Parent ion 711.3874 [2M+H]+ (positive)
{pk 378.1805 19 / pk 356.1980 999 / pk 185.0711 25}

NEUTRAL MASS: 355.1896
FORMULA: C20H25N3O3
SMILES: Cn1cc(C(=O)N2CCOCC3(CCOCC3)C2)c(-c2ccccc2)n1
NAME: 11-(1-methyl-3-phenyl-1H-pyrazole-4-carbonyl)-3,8-dioxa-11-azaspiro[5.6]dodecane
INSTRUMENT: Bruker timsTOF Pro 2
COLLISION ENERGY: 20 eV
CCS: 257.6
